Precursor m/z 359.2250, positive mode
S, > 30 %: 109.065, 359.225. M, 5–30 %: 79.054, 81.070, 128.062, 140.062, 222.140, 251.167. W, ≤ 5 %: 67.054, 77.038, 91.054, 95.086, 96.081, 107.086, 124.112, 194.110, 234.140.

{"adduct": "[M+H]+", "neutral_mass": "358.2169", "candidate_formulas": "C17H28F2N4O2 (-0.9 ppm), C20H27FN4O (+2.3 ppm), C19H31FO5 (+6.1 ppm), C14H32ClFN4O3 (+8.4 ppm); 34 CHNOPSFCl formulas within 10 ppm", "formula": "C20H27FN4O", "precursor_ion": "C20H28FN4O+", "fragments": "251.167 C13H20FN4+, 109.065 C7H9O+, 81.070 C6H9+", "smiles": "Cc1ncnc(N2CCCC23CCN(C(=O)C2C4CCCC42)CC3)c1F", "instrument": "Bruker timsTOF Pro 2", "collision_energy": "20/40/60 eV combined", "ccs": "190.0"}
